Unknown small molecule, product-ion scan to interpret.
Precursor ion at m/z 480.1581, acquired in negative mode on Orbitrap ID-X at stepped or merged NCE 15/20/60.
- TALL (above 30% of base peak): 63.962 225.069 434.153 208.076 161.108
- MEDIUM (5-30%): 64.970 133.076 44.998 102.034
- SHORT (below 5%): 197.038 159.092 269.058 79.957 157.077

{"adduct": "[M+HCOO]-", "formula": "C24H25N3O3S", "smiles": "Cc1ccc(N2CCCS2(=O)=O)cc1NC(=O)NC(c1ccccc1)c1ccccc1"}
